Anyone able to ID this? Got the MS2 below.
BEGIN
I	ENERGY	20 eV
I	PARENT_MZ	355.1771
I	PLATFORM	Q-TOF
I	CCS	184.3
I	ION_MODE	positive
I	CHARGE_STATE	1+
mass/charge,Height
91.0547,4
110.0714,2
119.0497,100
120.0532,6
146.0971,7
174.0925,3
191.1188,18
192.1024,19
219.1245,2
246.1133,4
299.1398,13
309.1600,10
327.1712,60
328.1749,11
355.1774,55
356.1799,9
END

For [M+H]+ the neutral molecule weighs 355.1771 - 1.0073 = 354.1698.
10 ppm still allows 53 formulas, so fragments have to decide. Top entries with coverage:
C12H22N10OS -0.1 ppm, 90%
C16H23FN4O4 -1.4 ppm, 92%
C19H22N4O3 +1.8 ppm, 92%
C14H23ClN8O +4.2 ppm, 90%
C13H23N8O2P +4.7 ppm, 90%
Coverage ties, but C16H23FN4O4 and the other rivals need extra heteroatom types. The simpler C19H22N4O3 is right (+1.8 ppm; RDBE 11).
Consistent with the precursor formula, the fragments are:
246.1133 C14H16NO3+, loss of C5H7N3
192.1024 C11H14NO2+, loss of C8H9N3O
174.0925 C11H12NO+, loss of C8H11N3O2
146.0971 C10H12N+, loss of C9H11N3O3
119.0497 C8H7O+, loss of C11H16N4O2
91.0547 C7H7+, loss of C12H16N4O3
Fragment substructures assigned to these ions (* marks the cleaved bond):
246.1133 *C1CC(C(=O)O)CC1NC(=O)c1ccc(C)cc1
119.0497 *C(=O)c1ccc(C)cc1
91.0547 *c1ccc(C)cc1
So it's C1CC1c1cn(C2CC(C(=O)O)CC2NC(=O)c2ccc(C)cc2)nn1, which fits C19H22N4O3.
